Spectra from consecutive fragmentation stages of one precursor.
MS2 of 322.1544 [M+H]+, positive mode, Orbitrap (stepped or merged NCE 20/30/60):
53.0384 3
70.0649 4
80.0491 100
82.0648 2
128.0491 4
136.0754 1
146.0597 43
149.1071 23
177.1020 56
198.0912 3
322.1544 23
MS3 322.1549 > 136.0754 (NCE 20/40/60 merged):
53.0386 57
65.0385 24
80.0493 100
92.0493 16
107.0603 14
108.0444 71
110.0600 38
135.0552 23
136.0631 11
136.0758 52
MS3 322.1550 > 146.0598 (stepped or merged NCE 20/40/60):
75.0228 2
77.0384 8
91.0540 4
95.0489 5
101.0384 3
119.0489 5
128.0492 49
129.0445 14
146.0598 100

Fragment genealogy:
C19H20N3O2+ -(C11H10N2O)-> C8H10NO+
C19H20N3O2+ -(C10H12N2O)-> C9H8NO+
- Molecular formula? C19H19N3O2
- Output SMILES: O=C(Cn1cccc1)N1CCC(Oc2ccc3ccccc3n2)C1
